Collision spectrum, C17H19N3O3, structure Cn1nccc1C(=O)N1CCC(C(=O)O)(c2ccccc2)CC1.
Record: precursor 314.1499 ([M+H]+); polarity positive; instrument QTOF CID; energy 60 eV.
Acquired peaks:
77.0390 7 C6H5+
81.0450 10 C4H5N2+
91.0550 31 C7H7+
103.0548 12 C8H7+
105.0704 14 C8H9+
109.0406 100 C5H5N2O+
115.0551 28 C9H7+
117.0707 16 C9H9+
127.0551 15 C10H7+
128.0630 75 C10H8+
131.0857 7 C10H11+
143.0832 15
CCS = 178.2
